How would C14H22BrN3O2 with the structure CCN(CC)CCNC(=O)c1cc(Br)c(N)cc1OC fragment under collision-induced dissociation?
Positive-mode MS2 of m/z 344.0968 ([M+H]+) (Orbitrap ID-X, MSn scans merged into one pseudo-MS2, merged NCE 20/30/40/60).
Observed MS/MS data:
[78.0337 [21] | 156.9520 [19] "C5H4BrN+" | 184.9469 [17] "C6H4BrNO+" | 211.9578 [20] "C7H5BrN2O+" | 226.9812 [26] "C8H8BrN2O+" | 227.9652 [62] "C8H7BrNO2+" | 255.9837 [30] "C9H9BrN2O2+" | 271.0073 [100] "C10H12BrN2O2+"]
